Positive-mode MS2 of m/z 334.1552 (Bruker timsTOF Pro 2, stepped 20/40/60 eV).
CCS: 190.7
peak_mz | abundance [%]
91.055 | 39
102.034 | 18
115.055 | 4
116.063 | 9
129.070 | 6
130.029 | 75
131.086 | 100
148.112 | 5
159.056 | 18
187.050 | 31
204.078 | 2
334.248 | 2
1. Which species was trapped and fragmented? [M+H]+
2. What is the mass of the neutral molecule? 333.1477
3. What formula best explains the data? C20H19N3O2
4. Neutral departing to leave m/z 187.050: C10H13N
5. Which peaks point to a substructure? 91.055 = benzyl/tropylium
6. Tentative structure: CC1(NC(=O)CNC(=O)c2ccc(C#N)cc2)Cc2ccccc2C1
